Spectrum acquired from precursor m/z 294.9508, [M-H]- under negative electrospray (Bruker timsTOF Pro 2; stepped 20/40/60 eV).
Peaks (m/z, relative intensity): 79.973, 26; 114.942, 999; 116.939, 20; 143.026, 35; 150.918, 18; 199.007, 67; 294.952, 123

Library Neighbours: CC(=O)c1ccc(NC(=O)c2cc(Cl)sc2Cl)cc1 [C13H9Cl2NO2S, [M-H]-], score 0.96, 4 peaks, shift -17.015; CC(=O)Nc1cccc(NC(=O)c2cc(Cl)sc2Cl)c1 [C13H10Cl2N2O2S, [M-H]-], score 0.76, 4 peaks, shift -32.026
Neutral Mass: 295.9578
Candidate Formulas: C9H9ClO5S2 (+0.3 ppm), C12H6Cl2N2OS (+1.0 ppm), C9H2FN4O3PS (+3.9 ppm), C9H6ClFO6S (+7.8 ppm); 52 CHNOPSFCl formulas within 10 ppm
Formula: C12H6Cl2N2OS
Precursor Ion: C12H5Cl2N2OS-
Fragments: 143.026 C8H3N2O-; 114.942 C4ClS-
Rdbe: 10
Smiles: N#Cc1cccc(NC(=O)c2cc(Cl)sc2Cl)c1
